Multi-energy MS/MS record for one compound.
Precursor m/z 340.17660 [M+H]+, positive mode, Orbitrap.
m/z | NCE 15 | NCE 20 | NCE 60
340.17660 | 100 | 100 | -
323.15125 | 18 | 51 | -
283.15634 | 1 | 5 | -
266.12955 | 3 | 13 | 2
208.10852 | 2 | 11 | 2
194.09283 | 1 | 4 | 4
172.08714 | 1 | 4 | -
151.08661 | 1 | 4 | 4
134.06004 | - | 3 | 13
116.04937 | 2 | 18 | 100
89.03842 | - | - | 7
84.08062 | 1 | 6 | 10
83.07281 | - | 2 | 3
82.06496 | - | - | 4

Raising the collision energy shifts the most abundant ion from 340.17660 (C18H22N5O2+) to 116.04937 (C8H6N+).
FORMULA: C18H21N5O2
CLASS: Benzenoids > Benzene and substituted derivatives > Benzonitriles
SMILES: Cn1c(=O)cc(N2CCCC(N)C2)n(Cc2ccccc2C#N)c1=O
NAME: Alogliptin
